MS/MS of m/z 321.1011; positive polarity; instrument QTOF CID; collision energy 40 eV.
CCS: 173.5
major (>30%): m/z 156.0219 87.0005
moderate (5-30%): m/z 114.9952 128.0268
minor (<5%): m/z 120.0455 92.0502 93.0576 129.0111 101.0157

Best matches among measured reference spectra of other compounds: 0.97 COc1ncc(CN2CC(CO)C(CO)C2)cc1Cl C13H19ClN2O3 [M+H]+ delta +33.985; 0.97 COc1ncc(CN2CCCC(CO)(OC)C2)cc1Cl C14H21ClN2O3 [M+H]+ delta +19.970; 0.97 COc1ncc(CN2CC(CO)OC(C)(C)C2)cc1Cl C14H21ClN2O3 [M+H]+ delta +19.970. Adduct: [M+H]+. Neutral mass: 320.0928. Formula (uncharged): C16H17ClN2O3. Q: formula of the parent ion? C16H18ClN2O3+. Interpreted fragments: 156.0219 C7H7ClNO+, 128.0268 C6H7ClN+. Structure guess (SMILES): COc1ncc(CN2CC(CO)Oc3ccccc32)cc1Cl.
